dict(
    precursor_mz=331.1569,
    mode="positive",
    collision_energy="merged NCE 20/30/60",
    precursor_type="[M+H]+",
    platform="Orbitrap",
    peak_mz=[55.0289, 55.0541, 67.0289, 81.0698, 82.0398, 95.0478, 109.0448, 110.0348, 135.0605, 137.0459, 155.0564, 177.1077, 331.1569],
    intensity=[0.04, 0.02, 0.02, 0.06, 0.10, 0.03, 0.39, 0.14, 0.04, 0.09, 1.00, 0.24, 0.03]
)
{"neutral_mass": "330.1492", "precursor_ion": "C17H20FN4O2+", "diagnostic_ions": "109.0448 = fluorobenzyl", "formula": "C17H19FN4O2", "smiles": "O=C(NO)c1cnc(NC2(c3cccc(F)c3)CCCCC2)nc1"}
